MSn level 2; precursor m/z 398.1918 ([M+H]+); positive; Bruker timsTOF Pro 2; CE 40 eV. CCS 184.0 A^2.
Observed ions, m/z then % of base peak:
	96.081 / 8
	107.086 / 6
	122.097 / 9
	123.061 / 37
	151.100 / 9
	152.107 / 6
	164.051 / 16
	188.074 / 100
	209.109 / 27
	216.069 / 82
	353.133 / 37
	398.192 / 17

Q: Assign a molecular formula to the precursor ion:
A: C19H29FN3O3S+
Q: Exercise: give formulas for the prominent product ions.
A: 353.133 C17H22FN2O3S+, 216.069 C9H14NO3S+, 209.109 C11H14FN2O+, 188.074 C8H14NO2S+, 123.061 C8H8F+
Q: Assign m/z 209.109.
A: C11H14FN2O+
Q: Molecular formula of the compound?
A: C19H28FN3O3S
Q: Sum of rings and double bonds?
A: 7
Q: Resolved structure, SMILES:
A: C(=O)(NCc1ccc(F)c(CN(C)C)c1)N1CCCC2(CCS(=O)(=O)C2)C1
